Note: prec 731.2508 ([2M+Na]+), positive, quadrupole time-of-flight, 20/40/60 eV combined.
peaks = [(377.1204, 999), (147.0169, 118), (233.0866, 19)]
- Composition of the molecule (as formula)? C16H17F3N4O2
- Which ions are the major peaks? 147.0169 C5H4N2NaO2+
- Which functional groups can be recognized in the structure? aniline nitrogen; urea; benzene ring; piperazine; trifluoromethyl
- Any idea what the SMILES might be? c1c(NC(=O)N2CCN(c3ccc(C(F)(F)F)cc3)CC2)noc1C
